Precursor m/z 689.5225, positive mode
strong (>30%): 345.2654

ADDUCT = [2M+H]+
FORMULA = C20H32N4O
INSTRUMENT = Bruker timsTOF Pro 2
COLLISION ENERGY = 20 eV
CCS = 264.2
